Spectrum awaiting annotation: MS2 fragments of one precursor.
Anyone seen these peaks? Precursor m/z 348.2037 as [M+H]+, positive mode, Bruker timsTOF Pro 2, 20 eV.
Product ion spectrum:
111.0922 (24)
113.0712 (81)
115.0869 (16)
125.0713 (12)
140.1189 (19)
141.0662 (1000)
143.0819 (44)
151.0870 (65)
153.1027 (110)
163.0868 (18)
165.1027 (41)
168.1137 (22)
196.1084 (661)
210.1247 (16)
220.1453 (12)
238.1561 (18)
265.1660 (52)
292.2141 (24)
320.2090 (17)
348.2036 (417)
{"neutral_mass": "347.1957", "precursor_ion": "C17H26N5O3+", "fragments": "196.1084 C9H14N3O2+; 153.1027 C8H13N2O+; 151.0870 C8H11N2O+; 141.0662 C6H9N2O2+; 113.0712 C5H9N2O+", "formula": "C17H25N5O3", "rdbe": "8", "groups": "tertiary amine, pyrazole", "smiles": "CCc1noc(COC2CN(CC3CCOC3c3ccnn3C)C2)n1"}
